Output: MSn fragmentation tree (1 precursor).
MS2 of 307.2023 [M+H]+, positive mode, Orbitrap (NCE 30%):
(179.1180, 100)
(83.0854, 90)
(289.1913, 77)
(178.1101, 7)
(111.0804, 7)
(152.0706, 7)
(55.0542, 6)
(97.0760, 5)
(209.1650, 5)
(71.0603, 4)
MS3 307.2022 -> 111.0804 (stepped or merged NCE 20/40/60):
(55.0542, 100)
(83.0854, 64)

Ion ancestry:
C17H27N2O3+ -(C10H16N2O2)-> C7H11O+
FORMULA: C17H26N2O3
SMILES: C1CCCCC1C(=O)N1CCN(CC(O)c2ccco2)CC1
